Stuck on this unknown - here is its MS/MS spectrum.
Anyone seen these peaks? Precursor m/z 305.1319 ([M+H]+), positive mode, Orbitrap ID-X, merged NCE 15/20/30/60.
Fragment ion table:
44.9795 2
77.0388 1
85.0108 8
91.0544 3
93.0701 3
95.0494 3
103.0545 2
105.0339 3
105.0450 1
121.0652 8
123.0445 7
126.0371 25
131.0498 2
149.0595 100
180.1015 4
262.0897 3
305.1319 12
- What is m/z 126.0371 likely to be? C6H8NS+
- What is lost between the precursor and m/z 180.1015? C6H7NS
- Which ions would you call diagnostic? 91.0544 = benzyl/tropylium
- Formula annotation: C16H20N2O2S
- How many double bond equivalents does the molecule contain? 8
- Deduced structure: Cc1nc(C)c(CN(C)Cc2ccc3c(c2)OCCO3)s1
